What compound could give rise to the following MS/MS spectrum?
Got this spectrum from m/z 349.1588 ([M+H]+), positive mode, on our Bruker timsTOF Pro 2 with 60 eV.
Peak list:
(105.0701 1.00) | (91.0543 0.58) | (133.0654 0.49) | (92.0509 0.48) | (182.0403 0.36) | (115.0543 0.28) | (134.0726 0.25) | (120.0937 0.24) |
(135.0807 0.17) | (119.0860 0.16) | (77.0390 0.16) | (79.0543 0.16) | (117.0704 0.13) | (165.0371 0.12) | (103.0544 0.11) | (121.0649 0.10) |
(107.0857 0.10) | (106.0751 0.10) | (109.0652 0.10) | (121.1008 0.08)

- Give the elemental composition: C18H24N2O3S
- Which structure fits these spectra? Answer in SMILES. c1(C)cc(OCC)c(S(=O)(=O)NCc2ccccn2)cc1C(C)C
- What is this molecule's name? 2-ethoxy-4-methyl-5-(propan-2-yl)-N-[(pyridin-2-yl)methyl]benzene-1-sulfonamide
